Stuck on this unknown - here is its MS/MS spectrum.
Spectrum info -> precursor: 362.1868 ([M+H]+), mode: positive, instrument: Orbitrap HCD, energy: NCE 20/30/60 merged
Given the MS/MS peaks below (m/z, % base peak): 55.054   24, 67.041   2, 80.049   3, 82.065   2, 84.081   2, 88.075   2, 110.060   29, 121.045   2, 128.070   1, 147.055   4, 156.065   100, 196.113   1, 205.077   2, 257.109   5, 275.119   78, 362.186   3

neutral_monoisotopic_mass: 361.1802. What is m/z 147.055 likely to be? C8H7N2O+. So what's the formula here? C19H24FN3O3. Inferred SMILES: CCCc1nc(C(=O)NCC(c2ccc(F)cc2)N2CCOCC2)co1.
